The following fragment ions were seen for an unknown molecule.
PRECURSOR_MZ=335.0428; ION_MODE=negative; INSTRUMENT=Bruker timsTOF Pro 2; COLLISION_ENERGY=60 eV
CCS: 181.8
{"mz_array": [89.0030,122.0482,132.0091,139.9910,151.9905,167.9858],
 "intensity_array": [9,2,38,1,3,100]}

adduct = [M-H]-
precursor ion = C15H12ClN2O5-
formula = C15H13ClN2O5
rdbe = 10
groups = carboxylic acid; amide; benzene ring; aryl chloride
name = 2-[2-chloro-4-(3-cyclopropyl-1,2-oxazole-5-amido)phenoxy]acetic acid
smiles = O=C(O)COc1ccc(NC(=O)c2cc(C3CC3)no2)cc1Cl
